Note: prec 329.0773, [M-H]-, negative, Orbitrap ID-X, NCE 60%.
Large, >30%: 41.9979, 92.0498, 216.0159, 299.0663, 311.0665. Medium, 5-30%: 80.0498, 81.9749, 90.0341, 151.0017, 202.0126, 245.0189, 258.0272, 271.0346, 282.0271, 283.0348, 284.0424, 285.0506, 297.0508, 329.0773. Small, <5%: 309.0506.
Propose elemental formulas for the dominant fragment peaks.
311.0665 C17H12FN2OS-; 299.0663 C16H12FN2OS-; 284.0424 C15H9FN2OS-; 271.0346 C14H8FN2OS-; 216.0159 C11H5FN2S-
Fragment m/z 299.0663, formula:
C16H12FN2OS-
What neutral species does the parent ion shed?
H2O (water) to 311.0665; CH2O (formaldehyde) to 299.0663
State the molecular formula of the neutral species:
C17H15FN2O2S
Structure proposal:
O=c1[nH]c(C2CCOCC2)nc2cc(-c3ccc(F)cc3)sc12
